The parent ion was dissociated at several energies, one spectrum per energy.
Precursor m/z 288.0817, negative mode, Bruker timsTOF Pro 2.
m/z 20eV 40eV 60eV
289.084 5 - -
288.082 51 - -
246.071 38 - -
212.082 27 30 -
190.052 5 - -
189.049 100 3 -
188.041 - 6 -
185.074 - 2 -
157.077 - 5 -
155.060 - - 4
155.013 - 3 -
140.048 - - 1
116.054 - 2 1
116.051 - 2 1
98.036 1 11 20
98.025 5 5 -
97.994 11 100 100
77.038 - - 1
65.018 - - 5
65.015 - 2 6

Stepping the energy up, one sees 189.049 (C10H9N2S-) lose its lead to 97.994 (C3H2N2S-).
adduct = [M-H]-
fragments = 246.071 C12H12N3OS-, 189.049 C10H9N2S-, 97.994 C3H2N2S-
formula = C14H15N3O2S
smiles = CC(=O)NCC(=O)Nc1nc(Cc2ccccc2)cs1
